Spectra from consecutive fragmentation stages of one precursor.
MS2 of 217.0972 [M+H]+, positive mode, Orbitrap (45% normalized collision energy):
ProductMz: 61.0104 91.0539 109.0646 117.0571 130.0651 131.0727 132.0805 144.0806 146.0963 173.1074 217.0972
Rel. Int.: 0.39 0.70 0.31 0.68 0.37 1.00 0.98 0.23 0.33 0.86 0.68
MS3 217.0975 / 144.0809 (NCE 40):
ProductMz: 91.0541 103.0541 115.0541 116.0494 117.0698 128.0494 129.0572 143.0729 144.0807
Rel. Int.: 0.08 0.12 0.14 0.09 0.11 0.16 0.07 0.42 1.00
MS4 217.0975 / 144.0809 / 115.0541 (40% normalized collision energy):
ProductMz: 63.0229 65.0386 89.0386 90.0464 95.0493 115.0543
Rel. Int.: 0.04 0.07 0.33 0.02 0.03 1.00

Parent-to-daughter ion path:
C12H13N2O2+, minus C2H3NO2 gives C10H10N+, minus CH3N gives C9H7+
{"formula": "C12H12N2O2", "smiles": "Cn1nc(C2CC2C(=O)O)c2ccccc21"}
